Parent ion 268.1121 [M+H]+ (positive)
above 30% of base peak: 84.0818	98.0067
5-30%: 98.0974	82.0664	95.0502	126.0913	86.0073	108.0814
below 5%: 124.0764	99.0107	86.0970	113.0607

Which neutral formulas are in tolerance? C12H17N3O2S (+2.5 ppm), C9H15F6NO (-3.6 ppm), C10H19FNO4P (+4.7 ppm), C9H15F2N3O4 (+6.6 ppm); 19 CHNOPSFCl formulas within 10 ppm
Give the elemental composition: C12H17N3O2S
Composition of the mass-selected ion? C12H18N3O2S+
For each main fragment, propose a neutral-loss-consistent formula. 98.0974 C6H12N+, 98.0067 C4H4NS+, 95.0502 C6H7O+, 84.0818 C5H10N+, 82.0664 C5H8N+
Output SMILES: CN1CCCCC(C(=O)NCc2nccs2)C1=O
Instrument: Bruker timsTOF Pro 2
Collision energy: 60 eV
CCS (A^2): 157.0
